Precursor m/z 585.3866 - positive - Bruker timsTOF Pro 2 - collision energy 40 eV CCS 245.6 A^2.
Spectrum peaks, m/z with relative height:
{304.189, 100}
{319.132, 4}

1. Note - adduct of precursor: [2M+Na]+
2. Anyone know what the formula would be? C16H27NO3
3. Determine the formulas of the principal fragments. 304.189 C16H27NNaO3+
4. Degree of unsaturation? 4
